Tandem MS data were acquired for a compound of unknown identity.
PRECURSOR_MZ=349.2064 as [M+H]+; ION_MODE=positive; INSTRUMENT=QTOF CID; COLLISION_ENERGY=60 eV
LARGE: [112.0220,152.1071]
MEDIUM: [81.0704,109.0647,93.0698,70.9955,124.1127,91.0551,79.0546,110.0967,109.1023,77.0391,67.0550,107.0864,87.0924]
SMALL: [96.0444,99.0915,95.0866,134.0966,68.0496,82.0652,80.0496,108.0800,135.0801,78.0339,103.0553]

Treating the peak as [M+H]+ leaves a neutral of 349.2064 - 1.0073 = 348.1991 Da.
Of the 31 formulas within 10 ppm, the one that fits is C18H28N4OS (+2.1 ppm, RDBE 7).
Subformula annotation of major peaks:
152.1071 C9H14NO+, loss of C9H15N3S
124.1127 C8H14N+, loss of C10H15N3OS
112.0220 C5H6NS+, loss of C13H23N3O
109.0647 C7H9O+, loss of C11H20N4S
93.0698 C7H9+, loss of C11H20N4OS
91.0551 C7H7+, loss of C11H22N4OS
81.0704 C6H9+, loss of C12H20N4OS
Each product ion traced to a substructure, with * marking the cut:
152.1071 *C(=O)CC1CC2CCC(C1)N2
124.1127 *CC1CC2CCC(C1)N2
112.0220 *Cc1cnc(C)s1
Assigned: 2-{8-azabicyclo[3.2.1]octan-3-yl}-1-{4-[(2-methyl-1,3-thiazol-5-yl)methyl]piperazin-1-yl}ethan-1-one / C18H28N4OS / Cc1ncc(CN2CCN(C(=O)CC3CC4CCC(C3)N4)CC2)s1
